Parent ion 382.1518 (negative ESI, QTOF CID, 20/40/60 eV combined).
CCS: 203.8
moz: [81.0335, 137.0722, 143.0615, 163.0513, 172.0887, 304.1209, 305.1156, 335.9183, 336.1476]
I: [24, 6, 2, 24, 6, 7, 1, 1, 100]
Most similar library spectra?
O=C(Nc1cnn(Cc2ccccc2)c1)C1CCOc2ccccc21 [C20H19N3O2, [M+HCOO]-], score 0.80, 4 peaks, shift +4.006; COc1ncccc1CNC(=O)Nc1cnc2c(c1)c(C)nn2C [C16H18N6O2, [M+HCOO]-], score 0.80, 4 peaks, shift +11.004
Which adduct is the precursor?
[M+HCOO]-
Candidate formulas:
C18H19N5O2 (-0.8 ppm), C15H25F2NO3S (+3.8 ppm), C16H24N3O3P (-5.7 ppm), C10H24ClN9S (-8.3 ppm); 35 CHNOPSFCl formulas within 10 ppm
Assigned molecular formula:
C18H19N5O2
In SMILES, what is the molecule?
c1ccnc(OC)c1CNC(=O)Nc1cnn(Cc2ccccc2)c1
